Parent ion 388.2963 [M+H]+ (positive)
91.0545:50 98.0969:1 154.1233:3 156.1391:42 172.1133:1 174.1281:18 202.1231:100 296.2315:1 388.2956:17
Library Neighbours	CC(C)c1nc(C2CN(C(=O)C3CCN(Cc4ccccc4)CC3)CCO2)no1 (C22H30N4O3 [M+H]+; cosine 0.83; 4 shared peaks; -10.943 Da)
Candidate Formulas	C23H37N3O2 (+1.2 ppm), C20H38FN3O3 (-1.8 ppm), C18H38ClN7 (+3.4 ppm); 15 CHNOPSFCl formulas within 10 ppm
Formula	C23H37N3O2
Smiles	CC(O)CN1CCC(CN(C)C(=O)C2CCN(Cc3ccccc3)CC2)CC1
Instrument	Bruker timsTOF Pro 2
Collision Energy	40 eV
Ccs	197.8
